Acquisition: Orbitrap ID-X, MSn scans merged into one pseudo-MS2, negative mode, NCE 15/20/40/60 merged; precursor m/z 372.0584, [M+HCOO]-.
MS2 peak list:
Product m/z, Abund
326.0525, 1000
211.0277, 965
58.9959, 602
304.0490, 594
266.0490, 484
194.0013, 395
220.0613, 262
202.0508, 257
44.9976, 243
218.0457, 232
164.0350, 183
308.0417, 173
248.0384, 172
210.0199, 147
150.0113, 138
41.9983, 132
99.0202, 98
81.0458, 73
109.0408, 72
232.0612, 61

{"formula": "C14H17NO4S2", "diagnostic_ions": "41.9983 = cyanate", "smiles": "O=C(NCC1(O)CSCCSC1)c1ccc2c(c1)OCO2"}
